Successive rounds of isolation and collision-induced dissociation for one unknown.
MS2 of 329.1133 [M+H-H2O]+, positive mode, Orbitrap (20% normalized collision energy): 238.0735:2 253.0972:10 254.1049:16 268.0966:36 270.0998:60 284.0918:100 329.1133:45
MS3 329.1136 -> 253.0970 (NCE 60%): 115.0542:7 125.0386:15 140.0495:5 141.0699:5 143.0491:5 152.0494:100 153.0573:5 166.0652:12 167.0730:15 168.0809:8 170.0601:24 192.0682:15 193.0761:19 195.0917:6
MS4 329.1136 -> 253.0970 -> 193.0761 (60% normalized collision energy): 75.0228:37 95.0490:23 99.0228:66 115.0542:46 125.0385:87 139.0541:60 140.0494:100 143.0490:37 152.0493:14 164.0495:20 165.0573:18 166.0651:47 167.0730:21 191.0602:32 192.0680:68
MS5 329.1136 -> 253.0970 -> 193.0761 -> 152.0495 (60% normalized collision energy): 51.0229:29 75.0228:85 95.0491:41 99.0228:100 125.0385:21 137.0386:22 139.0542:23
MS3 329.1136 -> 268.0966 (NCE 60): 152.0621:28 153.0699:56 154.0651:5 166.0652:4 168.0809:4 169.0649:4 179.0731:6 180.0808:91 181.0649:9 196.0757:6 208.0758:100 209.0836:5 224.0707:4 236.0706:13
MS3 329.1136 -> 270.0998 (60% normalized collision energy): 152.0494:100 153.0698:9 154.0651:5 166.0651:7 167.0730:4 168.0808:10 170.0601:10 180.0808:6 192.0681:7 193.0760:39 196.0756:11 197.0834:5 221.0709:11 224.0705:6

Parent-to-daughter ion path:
C17H17N2O5+ -(C2H4O3)-> C15H13N2O2+ -(C2H4O2)-> C13H9N2+ -(C2H3N)-> C11H6N+
C17H17N2O5+ -(CH3NO2)-> C16H14NO3+
C17H17N2O5+ -(C2H3O2)-> C15H14N2O3+
formula: C17H18N2O6
class: Pyridines and derivatives / Hydropyridines
smiles: COC(=O)C1=C(C)NC(C)=C(C(=O)OC)C1c1ccccc1[N+](=O)[O-]
name: nifedipine
